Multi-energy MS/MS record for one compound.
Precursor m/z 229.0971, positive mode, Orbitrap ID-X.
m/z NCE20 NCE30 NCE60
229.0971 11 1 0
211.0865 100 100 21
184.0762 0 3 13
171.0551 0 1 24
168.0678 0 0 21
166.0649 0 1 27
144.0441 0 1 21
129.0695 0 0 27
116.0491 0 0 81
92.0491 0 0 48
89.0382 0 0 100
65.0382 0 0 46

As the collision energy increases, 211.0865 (C13H11N2O+) gives way to 89.0382 (C7H5+) as the dominant ion.
Q: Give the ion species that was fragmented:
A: [M+H]+
Q: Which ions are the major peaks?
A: 211.0865 C13H11N2O+; 171.0551 C10H7N2O+; 168.0678 C11H8N2+; 166.0649 C12H8N+; 92.0491 C6H6N+; 89.0382 C7H5+
Q: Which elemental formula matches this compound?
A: C13H12N2O2
Q: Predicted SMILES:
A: O=C(O)c1ccccc1-n1ccc(C2CC2)n1
Q: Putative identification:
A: 2-(3-cyclopropyl-1H-pyrazol-1-yl)benzoic acid
